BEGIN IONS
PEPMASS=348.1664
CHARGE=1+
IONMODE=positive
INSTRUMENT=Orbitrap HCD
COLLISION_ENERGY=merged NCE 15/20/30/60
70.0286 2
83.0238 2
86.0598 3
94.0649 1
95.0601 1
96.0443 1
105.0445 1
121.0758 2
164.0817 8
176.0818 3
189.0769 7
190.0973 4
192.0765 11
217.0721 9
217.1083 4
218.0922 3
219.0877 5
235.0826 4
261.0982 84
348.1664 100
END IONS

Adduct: [M+H]+
Formula: C16H21N5O4
Smiles: Cc1oc2nc3c(c(=O)n(CCN4CCOCC4)c(=O)n3C)n2c1C
